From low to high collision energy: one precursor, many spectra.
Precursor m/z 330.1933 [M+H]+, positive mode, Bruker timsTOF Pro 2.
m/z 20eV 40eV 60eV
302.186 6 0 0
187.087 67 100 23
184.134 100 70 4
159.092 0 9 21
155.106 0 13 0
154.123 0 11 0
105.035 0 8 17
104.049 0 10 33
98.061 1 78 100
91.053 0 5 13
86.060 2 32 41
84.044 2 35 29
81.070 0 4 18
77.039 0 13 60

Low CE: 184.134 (C10H18NO2+) most intense. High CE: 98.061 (C5H8NO+) most intense.
FRAGMENTS	184.134 C10H18NO2+; 155.106 C9H15O2+; 154.123 C9H16NO+; 105.035 C7H5O+; 104.049 C7H6N+; 98.061 C5H8NO+; 86.060 C4H8NO+; 84.044 C4H6NO+
FORMULA	C17H23N5O2
NAME	1-[3-(2-hydroxypropan-2-yl)azetidin-1-yl]-4-(5-phenyl-2H-1,2,3,4-tetrazol-2-yl)butan-1-one
SMILES	CC(C)(O)C1CN(C(=O)CCCn2nnc(-c3ccccc3)n2)C1
